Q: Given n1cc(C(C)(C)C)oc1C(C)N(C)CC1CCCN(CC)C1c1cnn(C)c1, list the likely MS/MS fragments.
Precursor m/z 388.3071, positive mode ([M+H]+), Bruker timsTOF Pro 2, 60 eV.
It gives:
68.050:54 "C4H6N+",
72.081:40 "C4H10N+",
77.038:33,
82.065:92 "C5H8N+",
91.054:38 "C7H7+",
93.070:179 "C7H9+",
94.065:37 "C6H8N+",
95.073:152 "C6H9N+",
98.096:33 "C6H12N+",
108.081:176 "C7H10N+",
110.097:1000 "C7H12N+",
152.108:511 "C9H14NO+"
